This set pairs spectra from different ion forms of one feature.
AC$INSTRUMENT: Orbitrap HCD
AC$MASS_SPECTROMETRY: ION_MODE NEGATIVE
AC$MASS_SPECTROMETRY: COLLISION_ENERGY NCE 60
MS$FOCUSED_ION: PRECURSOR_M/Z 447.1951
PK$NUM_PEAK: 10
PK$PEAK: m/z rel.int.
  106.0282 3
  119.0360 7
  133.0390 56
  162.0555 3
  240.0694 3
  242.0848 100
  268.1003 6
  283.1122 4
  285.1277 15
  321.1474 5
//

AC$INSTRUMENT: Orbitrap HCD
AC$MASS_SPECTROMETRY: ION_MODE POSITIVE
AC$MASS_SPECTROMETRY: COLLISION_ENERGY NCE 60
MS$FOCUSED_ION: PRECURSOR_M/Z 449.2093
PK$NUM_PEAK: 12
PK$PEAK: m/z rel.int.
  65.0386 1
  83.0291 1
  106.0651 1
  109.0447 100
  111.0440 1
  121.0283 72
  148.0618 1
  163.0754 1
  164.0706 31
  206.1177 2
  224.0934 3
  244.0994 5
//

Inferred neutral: 448.2024 from 447.1951 as [M-H]-; 448.2020 from 449.2093 as [M+H]+
{"formula": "C24H25FN6O2", "fragments": "from the [M-H]- precursor, 285.1277 C14H14FN6-, 268.1003 C14H11FN5-, 242.0848 C12H9FN5-, 133.0390 C5H3N5-, 119.0360 C5H3N4-", "smiles": "CC(C)Oc1ccc(C(=O)NCCn2ncc3c(NCc4ccc(F)cc4)ncnc32)cc1"}
